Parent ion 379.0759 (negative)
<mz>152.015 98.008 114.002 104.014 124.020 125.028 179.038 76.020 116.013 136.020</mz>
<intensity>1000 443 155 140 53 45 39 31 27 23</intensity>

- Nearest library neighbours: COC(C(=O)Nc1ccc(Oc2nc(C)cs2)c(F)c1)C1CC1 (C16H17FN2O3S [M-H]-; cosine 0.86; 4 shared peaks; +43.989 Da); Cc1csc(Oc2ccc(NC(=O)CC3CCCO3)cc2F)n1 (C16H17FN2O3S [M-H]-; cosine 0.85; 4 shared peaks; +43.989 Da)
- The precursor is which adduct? [M-H]-
- What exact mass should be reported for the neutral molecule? 380.0842
- Give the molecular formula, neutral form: C17H17FN2O5S
- Major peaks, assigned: 152.015 C7H3FNO2-, 124.020 C6H3FNO-, 114.002 C4H4NOS-, 104.014 C6H2NO-, 98.008 C4H4NS-, 76.020 C5H2N-
- Neutral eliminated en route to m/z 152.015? C10H13NO3S
- How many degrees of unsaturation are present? 10
- Compound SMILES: Cc1csc(Oc2ccc(NC(=O)C3CC(C)C(C(=O)O)O3)cc2F)n1
- Which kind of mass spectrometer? Bruker timsTOF Pro 2
- Energy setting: 60 eV
- Collision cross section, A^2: 192.6
